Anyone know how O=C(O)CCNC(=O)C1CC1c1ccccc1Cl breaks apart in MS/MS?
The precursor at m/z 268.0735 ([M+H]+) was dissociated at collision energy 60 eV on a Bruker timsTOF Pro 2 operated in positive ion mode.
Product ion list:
115.0550	100
144.0581	51
116.0631	51
126.0475	12
125.0160	6
89.0393	5
161.0160	2
CCS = 157.6
